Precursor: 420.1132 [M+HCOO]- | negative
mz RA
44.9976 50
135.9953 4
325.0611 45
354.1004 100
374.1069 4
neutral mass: 375.1150
formula: C19H19ClFN3O2
fragments: 374.1069 C19H18ClFN3O2-, 354.1004 C19H17ClN3O2-, 135.9953 C7H3ClN-
groups: benzene ring, pyrimidine, aryl fluoride, aryl chloride
smiles: CCOc1cc2ncnc(NCc3c(F)cccc3Cl)c2cc1OCC
instrument: Orbitrap ID-X
collision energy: NCE 20
